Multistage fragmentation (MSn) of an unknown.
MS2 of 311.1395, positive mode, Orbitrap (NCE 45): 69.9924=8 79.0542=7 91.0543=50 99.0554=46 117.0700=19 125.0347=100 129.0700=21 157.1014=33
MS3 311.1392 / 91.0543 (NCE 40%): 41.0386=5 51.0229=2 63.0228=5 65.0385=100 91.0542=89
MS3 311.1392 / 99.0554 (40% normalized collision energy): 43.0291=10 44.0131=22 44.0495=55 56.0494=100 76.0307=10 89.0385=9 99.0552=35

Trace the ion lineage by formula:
C18H19N2O3+, minus C11H12N2O3 gives C7H7+
C18H19N2O3+, minus C14H12O2 gives C4H7N2O+
1. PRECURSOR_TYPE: [M+H]+
2. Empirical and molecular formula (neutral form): C18H18N2O3
3. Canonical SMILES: o1nc(N2C(=O)C3CCC(c4ccccc4)CC3C2=O)cc1C
